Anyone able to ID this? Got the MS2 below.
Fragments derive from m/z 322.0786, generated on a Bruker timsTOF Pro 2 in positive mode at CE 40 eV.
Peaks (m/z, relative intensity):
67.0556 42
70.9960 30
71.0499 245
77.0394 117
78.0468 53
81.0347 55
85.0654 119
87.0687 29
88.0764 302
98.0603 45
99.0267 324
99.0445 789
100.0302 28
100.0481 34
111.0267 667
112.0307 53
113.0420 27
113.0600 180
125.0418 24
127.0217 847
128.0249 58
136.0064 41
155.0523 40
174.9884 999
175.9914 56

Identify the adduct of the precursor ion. [M+H]+
Suggest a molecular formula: C12H19NO5S2
Proposed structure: COCC(C)(CC(=O)O)NS(=O)(=O)c1sc(C)cc1C
